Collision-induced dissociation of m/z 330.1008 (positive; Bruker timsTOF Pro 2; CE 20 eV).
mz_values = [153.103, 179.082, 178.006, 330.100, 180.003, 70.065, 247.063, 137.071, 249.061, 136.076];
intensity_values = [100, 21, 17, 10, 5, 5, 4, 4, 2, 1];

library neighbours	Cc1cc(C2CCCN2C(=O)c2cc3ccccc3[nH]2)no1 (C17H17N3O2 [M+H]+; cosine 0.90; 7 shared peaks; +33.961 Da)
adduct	[M+H]+
neutral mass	329.0931
formula	C17H16ClN3O2
diagnostic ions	70.065 = pyrrolinium (proline/pyrrolidine immonium)
smiles	Cc1cc(C2CCCN2C(=O)c2cc3cc(Cl)ccc3[nH]2)no1
